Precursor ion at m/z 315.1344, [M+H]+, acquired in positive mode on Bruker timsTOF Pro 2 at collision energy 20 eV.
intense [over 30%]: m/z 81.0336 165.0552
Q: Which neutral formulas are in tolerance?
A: C10H18N8O2S (-0.7 ppm), C8H20FN6O4P (+1.1 ppm), C17H18N2O4 (+1.5 ppm), C14H22ClF3O2 (+3.4 ppm), C11H20F2N2O6 (-5.8 ppm); 47 CHNOPSFCl formulas within 10 ppm
Q: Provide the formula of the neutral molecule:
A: C17H18N2O4
Q: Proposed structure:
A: COc1cccc(C(=O)N(CCC#N)Cc2ccco2)c1OC
